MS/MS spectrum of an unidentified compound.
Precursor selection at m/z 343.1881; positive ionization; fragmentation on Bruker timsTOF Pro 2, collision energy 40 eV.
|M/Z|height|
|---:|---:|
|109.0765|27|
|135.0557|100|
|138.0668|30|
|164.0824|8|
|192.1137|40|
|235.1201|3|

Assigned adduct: [M+H]+. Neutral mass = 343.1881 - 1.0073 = 342.1808 Da.
Elemental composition C17H22N6O2 (+1.2 ppm, RDBE 10), picked from 44 formulas within 10 ppm.
Main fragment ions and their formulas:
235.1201 C11H15N4O2+, loss of C6H8N2
192.1137 C10H14N3O+, loss of C7H9N3O
164.0824 C8H10N3O+, loss of C9H13N3O
138.0668 C6H8N3O+, loss of C11H15N3O
135.0557 C7H7N2O+, loss of C10H16N4O
109.0765 C6H9N2+, loss of C11H14N4O2
Conclusion: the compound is n1(C)ccnc(N2CCC(NC(=O)Nc3ccnc(C)c3)CC2)c1=O, formula C17H22N6O2.
